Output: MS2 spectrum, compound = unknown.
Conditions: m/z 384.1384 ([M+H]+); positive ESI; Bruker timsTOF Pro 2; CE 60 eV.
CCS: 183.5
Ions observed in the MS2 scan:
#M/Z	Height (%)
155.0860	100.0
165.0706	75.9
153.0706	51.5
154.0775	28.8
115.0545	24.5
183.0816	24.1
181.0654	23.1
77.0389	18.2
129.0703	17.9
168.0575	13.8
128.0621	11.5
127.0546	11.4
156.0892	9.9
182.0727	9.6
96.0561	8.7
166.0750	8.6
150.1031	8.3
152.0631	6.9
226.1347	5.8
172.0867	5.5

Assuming [M+H]+, subtracting the adduct gives 384.1384 - 1.0073 = 383.1311 Da for the neutral.
Of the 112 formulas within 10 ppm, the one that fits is C20H21N3O3S (+2.0 ppm, RDBE 12).
Which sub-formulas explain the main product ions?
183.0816 C13H11O+, loss of C7H11N3O2S
181.0654 C13H9O+, loss of C7H13N3O2S
168.0575 C7H10N3S+, loss of C13H12O3
165.0706 C13H9+, loss of C7H13N3O3S
155.0860 C12H11+, loss of C8H11N3O3S
154.0775 C12H10+, loss of C8H12N3O3S
153.0706 C12H9+, loss of C8H13N3O3S
96.0561 C4H6N3+, loss of C16H16O3S
77.0389 C6H5+, loss of C14H17N3O3S; phenyl
Hence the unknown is O=S(=O)(Cc1ccccc1Oc1ccccc1)c1nnc2n1CCCCC2, corresponding to C20H21N3O3S.
